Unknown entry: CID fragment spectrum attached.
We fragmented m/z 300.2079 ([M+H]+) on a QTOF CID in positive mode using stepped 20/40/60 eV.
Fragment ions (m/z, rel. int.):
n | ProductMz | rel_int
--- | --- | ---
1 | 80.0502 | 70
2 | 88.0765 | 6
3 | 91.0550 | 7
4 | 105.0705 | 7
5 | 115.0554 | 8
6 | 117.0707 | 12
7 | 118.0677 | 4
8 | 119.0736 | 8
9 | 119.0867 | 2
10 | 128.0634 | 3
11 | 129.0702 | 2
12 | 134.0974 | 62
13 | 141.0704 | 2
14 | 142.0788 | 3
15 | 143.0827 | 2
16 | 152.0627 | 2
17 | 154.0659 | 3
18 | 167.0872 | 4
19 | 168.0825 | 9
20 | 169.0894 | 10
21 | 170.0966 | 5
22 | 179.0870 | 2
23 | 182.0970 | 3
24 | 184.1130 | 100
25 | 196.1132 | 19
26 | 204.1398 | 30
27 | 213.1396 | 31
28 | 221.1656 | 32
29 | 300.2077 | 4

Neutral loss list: C4H9NO (morpholine) to 213.1396. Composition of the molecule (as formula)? C18H25N3O. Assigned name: [2-(3-methylphenyl)-2-(morpholin-4-yl)ethyl][(1H-pyrrol-3-yl)methyl]amine. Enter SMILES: Cc1cccc(C(CNCc2cc[nH]c2)N2CCOCC2)c1.
